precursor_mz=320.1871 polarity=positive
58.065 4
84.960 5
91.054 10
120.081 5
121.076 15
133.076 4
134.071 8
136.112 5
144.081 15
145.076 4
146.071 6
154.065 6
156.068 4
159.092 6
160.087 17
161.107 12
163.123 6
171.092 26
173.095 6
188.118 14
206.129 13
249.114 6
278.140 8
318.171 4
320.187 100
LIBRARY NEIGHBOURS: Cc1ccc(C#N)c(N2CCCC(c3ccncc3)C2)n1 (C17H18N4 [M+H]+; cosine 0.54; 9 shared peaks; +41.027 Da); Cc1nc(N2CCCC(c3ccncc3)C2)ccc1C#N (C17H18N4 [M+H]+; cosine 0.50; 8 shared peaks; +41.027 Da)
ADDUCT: [M+H]+
CANDIDATE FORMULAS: C19H21N5 (+0.4 ppm), C15H26FNO5 (+1.0 ppm), C16H30FNS2 (-1.7 ppm), C11H25N7O2S (+2.4 ppm); 8 CHNOPSFCl formulas within 5 ppm
FORMULA: C19H21N5
RDBE: 12
GROUPS: benzene ring, pyrrolidine, pyrimidine
SMILES: Cc1ccc(-c2nc3nc4c(c(N5CCCC5)n3n2)CCC4)cc1
INSTRUMENT: Orbitrap ID-X
COLLISION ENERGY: NCE 60%
